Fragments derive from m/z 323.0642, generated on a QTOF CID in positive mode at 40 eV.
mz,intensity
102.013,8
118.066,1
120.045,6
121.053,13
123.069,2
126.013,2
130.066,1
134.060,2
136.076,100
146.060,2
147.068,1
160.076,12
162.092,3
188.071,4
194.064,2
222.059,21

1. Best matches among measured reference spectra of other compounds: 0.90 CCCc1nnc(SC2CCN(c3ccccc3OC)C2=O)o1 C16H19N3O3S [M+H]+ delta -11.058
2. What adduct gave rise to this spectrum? [M+H]+
3. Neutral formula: C13H14N4O2S2
4. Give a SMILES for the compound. COc1ccccc1N1CCC(Sc2nnc(N)s2)C1=O
5. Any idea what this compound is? 3-[(5-amino-1,3,4-thiadiazol-2-yl)sulfanyl]-1-(2-methoxyphenyl)pyrrolidin-2-one
